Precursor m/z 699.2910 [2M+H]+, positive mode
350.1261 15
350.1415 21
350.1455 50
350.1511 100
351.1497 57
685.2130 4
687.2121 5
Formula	C18H18F3N3O
Precursor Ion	C36H37F6N6O2+
Instrument	Bruker timsTOF Pro 2
Collision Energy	20 eV
Ccs	242.2
